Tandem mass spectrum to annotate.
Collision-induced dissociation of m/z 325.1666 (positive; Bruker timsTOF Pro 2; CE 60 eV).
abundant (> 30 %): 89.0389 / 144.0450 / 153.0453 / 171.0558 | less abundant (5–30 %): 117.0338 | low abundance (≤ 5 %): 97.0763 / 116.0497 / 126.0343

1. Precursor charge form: [M+H]+
2. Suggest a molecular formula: C18H20N4O2
3. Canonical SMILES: O=c1[nH]c(C(=O)NC(C)Cn2nc(C)cc2C)cc2ccccc12
